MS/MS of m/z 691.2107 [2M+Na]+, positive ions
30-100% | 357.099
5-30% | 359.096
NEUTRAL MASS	334.1100
FORMULA	C15H18N4O3S
INSTRUMENT	Bruker timsTOF Pro 2
COLLISION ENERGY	20 eV
CCS	238.4
